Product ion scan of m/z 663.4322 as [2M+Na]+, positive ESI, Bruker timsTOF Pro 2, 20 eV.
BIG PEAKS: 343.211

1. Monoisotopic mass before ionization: 320.2212
2. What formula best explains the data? C17H28N4O2
